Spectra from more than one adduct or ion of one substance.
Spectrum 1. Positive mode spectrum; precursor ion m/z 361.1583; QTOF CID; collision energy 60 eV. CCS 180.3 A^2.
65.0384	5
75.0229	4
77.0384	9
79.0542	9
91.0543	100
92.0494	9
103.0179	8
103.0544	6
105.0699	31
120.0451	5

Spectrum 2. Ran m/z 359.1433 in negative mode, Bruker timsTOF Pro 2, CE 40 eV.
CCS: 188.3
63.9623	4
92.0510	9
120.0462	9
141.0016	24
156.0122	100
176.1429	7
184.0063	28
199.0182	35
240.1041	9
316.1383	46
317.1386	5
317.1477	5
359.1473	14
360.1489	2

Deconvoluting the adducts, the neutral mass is 360.1510 from 361.1583 as [M+H]+, 360.1506 from 359.1433 as [M-H]-.
Question: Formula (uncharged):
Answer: C19H24N2O3S
Question: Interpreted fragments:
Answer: from the [M+H]+ precursor, 105.0699 C8H9+; 92.0494 C6H6N+; 91.0543 C7H7+; 79.0542 C6H7+; 77.0384 C6H5+
Question: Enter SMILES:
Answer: CC(C)C(CNS(=O)(=O)c1cccc(C(N)=O)c1)Cc1ccccc1
